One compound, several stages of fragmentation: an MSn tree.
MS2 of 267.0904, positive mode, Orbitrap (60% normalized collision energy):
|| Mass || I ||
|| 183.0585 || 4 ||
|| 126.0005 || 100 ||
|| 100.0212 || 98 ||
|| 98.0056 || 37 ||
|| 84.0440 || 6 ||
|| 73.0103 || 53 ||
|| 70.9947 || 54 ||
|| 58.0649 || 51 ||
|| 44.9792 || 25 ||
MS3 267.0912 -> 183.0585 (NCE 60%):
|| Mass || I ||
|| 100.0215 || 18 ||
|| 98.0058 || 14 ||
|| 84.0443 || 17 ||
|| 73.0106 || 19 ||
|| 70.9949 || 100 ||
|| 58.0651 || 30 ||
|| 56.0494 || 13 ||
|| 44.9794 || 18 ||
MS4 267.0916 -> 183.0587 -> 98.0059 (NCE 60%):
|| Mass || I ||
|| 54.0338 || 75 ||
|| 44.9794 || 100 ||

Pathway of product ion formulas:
C11H15N4O2S+ -(C3H4N2O)-> C8H11N2OS+ -(C4H7NO)-> C4H4NS+
{"adduct": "[M+H]+", "formula": "C11H14N4O2S", "smiles": "Cc1nc(C(C)(C)NC(=O)c2scnc2C)no1"}
